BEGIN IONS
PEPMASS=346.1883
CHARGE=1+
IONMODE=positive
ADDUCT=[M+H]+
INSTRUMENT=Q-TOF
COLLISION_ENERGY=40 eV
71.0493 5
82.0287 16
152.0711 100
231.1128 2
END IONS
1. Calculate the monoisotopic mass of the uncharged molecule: 345.1801
2. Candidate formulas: C17H23N5O3 (+2.7 ppm), C14H27ClF3N3O (+4.5 ppm), C14H24F5N3O (-8.5 ppm), C11H28ClN5O5 (+9.1 ppm); 37 CHNOPSFCl formulas within 10 ppm
3. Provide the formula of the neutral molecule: C17H23N5O3
4. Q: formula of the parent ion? C17H24N5O3+
5. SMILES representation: COc1ccnc(N2CCN(C(=O)c3c(C)noc3C(C)C)CC2)n1
